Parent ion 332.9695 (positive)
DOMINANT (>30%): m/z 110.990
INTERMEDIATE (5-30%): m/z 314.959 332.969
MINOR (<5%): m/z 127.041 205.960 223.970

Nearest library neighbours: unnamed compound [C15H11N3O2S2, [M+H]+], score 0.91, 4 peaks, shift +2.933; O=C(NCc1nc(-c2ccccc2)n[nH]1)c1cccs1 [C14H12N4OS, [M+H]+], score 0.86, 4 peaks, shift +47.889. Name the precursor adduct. [M+H]+. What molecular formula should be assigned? C14H9BrN2OS. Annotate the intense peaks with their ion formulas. 314.959 C14H8BrN2S+, 110.990 C5H3OS+. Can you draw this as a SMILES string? O=C(Nc1ccc(Br)c2cccnc12)c1cccs1. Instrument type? Orbitrap ID-X. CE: merged NCE 20/30/60.
